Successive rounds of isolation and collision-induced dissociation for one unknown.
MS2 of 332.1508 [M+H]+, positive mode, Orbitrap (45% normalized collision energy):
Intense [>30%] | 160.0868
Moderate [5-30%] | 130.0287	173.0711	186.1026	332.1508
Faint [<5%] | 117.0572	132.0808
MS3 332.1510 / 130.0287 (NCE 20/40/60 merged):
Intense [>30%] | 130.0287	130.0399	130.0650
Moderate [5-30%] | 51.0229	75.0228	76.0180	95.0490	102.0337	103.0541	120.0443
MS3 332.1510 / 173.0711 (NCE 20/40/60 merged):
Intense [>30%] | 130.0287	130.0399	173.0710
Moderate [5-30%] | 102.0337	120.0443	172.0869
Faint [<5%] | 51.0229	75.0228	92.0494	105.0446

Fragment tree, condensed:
C19H18N5O+, minus C11H14N4 gives C8H4NO+
C19H18N5O+, minus C9H9N3 gives C10H9N2O+
{"formula": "C19H17N5O", "smiles": "Cc1cc(-c2ccncc2)nn1CCNC(=O)c1cccc(C#N)c1"}
